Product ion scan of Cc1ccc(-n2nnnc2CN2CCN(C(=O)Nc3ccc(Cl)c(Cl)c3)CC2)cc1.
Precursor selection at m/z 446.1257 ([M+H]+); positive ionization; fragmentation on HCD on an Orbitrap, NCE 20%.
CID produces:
286.0511:97[C12H14Cl2N3O+] 259.1667:34[C13H19N6+] 257.1396:3 99.0916:100[C5H11N2+]
